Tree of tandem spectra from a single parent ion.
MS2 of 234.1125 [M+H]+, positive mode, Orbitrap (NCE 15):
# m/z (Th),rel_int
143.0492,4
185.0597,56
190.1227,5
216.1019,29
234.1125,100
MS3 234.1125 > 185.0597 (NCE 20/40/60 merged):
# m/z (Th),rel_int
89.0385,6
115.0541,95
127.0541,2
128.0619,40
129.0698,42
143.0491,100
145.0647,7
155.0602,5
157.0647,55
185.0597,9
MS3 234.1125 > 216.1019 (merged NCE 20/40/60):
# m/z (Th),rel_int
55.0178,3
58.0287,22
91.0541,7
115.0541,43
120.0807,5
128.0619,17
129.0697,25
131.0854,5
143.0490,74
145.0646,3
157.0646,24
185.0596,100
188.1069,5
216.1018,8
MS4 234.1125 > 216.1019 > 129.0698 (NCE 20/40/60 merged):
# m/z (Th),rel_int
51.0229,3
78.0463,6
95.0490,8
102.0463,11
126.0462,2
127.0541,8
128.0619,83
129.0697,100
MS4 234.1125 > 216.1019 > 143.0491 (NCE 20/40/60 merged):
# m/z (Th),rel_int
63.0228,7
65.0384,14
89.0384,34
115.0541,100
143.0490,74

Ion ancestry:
C13H16NO3+ -(CH7NO)-> C12H9O2+
C13H16NO3+ -(H2O)-> C13H14NO2+ -(C3H5NO2)-> C10H9+
C13H16NO3+ -(H2O)-> C13H14NO2+ -(C3H7NO)-> C10H7O+
Formula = C13H15NO3
Class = Organoheterocyclic compounds / Piperidines
Smiles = CN1C(=O)CCC(C(=O)O)C1c1ccccc1
